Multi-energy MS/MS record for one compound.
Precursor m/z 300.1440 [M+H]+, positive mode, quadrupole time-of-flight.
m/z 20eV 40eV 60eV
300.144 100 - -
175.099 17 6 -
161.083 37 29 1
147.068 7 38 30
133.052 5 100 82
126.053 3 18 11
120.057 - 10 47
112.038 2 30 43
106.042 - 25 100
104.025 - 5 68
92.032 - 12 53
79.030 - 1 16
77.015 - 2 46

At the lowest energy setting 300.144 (C13H17F3N5+) is the base peak; at the highest, 106.042 (C5H4N3+) is.
{"fragments": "175.099 C9H11N4+; 161.083 C8H9N4+; 147.068 C7H7N4+; 133.052 C6H5N4+; 126.053 C4H7F3N+; 120.057 C6H6N3+; 112.038 C3H5F3N+; 106.042 C5H4N3+", "formula": "C13H16F3N5", "smiles": "FC(F)(F)CN1CCN(c2cnc(C#N)cn2)CC(C)C1", "name": "5-[6-methyl-4-(2,2,2-trifluoroethyl)-1,4-diazepan-1-yl]pyrazine-2-carbonitrile"}
